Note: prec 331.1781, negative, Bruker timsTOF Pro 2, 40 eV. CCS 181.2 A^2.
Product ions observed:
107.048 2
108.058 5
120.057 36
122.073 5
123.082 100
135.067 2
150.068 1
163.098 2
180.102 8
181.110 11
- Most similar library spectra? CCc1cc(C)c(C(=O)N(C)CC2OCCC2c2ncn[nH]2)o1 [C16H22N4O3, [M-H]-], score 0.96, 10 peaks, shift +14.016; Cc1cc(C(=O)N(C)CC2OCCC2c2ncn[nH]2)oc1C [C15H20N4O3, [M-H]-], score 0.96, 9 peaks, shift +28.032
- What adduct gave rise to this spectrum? [M-H]-
- Which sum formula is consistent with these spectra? C17H24N4O3
- Degrees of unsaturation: 8
- Which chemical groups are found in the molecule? amide, furan
- Putative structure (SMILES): CCc1cc(C(=O)N(C)CC2OCCC2c2ncn[nH]2)oc1CC
- Name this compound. 4,5-diethyl-N-methyl-N-{[(2S,3S)-3-(1H-1,2,4-triazol-5-yl)oxolan-2-yl]methyl}furan-2-carboxamide
